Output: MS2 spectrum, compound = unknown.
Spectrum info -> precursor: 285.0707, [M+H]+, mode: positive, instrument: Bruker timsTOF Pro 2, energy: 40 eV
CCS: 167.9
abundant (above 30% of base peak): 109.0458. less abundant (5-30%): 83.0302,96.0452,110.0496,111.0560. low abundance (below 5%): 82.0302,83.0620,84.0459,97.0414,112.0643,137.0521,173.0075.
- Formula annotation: C12H13FN2O3S
- In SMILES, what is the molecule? Cc1cc(F)cc(S(=O)(=O)NCc2cc(C)no2)c1
- Proper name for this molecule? 3-fluoro-5-methyl-N-[(3-methyl-1,2-oxazol-5-yl)methyl]benzene-1-sulfonamide
